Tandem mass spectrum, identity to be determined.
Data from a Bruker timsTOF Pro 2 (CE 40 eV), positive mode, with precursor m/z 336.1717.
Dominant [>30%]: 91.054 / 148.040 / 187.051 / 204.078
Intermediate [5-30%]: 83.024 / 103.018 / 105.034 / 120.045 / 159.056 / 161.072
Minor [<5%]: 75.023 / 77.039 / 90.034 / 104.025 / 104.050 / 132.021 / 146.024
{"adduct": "[M+H]+", "neutral_mass": "335.1634", "precursor_ion": "C20H22N3O2+", "fragments": "204.078 C10H10N3O2+; 187.051 C10H7N2O2+; 91.054 C7H7+", "diagnostic_ions": "105.034 = benzoyl, 91.054 = benzyl/tropylium, 77.039 = phenyl", "formula": "C20H21N3O2", "rdbe": "12", "groups": "amide, benzene ring", "smiles": "c1(CCC(C)NC(=O)c2ccc(-c3nc(C)no3)cc2)ccccc1"}
